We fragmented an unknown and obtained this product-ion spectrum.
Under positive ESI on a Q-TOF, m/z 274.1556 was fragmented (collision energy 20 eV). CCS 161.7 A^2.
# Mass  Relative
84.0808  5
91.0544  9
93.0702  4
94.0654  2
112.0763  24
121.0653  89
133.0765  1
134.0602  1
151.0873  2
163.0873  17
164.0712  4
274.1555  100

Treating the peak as [M+H]+ leaves a neutral of 274.1556 - 1.0073 = 273.1483 Da.
At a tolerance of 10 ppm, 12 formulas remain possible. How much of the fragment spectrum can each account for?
C7H21ClFN7O +1.1 ppm, 57%
C12H20FN3O3 -2.0 ppm, 85%
C15H19N3O2 +2.2 ppm, 100%
C13H24NO3P -3.9 ppm, 84%
C8H16FN9O +7.8 ppm, 97%
Best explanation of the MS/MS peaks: C15H19N3O2 (+2.2 ppm, RDBE 8).
Product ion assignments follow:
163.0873 C9H11N2O+, loss of C6H9NO
121.0653 C8H9O+, loss of C7H11N3O
93.0702 C7H9+, loss of C8H11N3O2
91.0544 C7H7+, loss of C8H13N3O2; benzyl/tropylium
84.0808 C5H10N+, loss of C10H10N2O2; tetrahydropyridinium (piperidine type)
Fragment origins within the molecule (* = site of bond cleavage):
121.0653 *Cc1ccccc1OC
93.0702 *Cc1ccccc1*
91.0544 *Cc1ccccc1*
84.0808 *C1CCNCC1
Top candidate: 4-{3-[(2-methoxyphenyl)methyl]-1,2,4-oxadiazol-5-yl}piperidine, C15H19N3O2, SMILES COc1ccccc1Cc1noc(C2CCNCC2)n1
